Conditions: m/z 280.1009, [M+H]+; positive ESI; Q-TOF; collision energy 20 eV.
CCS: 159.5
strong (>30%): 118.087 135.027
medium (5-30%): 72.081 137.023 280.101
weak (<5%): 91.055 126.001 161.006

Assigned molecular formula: C14H17NO3S
Propose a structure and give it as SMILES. CCCN(CC(=O)O)C(=O)C1CSc2ccccc21
